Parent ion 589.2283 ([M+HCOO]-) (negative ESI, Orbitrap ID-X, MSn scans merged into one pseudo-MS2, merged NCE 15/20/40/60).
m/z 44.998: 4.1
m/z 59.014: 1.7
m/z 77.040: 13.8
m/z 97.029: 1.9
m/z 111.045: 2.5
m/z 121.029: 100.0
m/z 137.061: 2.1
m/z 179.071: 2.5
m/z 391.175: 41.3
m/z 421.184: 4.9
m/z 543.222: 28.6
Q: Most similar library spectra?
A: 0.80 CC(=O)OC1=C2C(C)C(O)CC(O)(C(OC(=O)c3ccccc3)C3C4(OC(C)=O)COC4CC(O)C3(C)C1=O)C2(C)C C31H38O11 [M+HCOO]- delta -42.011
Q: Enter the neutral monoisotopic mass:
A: 544.2308
Q: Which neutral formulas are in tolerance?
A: C14H39F2N10O4PS2 (-0.3 ppm), C29H36O10 (-1.4 ppm), C18H38ClFN10O2S2 (+1.4 ppm), C26H42ClN2O4PS (+1.8 ppm), C29H32F4N4S (+3.2 ppm); 209 CHNOPSFCl formulas within 5 ppm
Q: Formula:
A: C29H36O10
Q: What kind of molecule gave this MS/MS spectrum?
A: Lipids and lipid-like molecules > Prenol lipids > Diterpenoids
Q: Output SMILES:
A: CC(=O)OC12COC1CC(O)C1(C)C(=O)C(O)C3=C(C)C(O)CC(O)(C(OC(=O)c4ccccc4)C21)C3(C)C
Q: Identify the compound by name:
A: 10-Deacetylbaccatin III
